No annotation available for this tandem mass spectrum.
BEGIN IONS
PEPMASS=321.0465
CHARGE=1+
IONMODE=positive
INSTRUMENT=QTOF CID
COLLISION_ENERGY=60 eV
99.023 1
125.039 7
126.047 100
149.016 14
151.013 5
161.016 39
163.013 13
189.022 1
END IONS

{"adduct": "[M+H]+", "formula": "C15H13ClN2O2S", "rdbe": "10", "smiles": "Cc1cc(C)n(S(=O)(=O)c2ccc(Cl)c3ccccc23)n1", "name": "1-[(4-chloronaphthalen-1-yl)sulfonyl]-3,5-dimethyl-1H-pyrazole"}
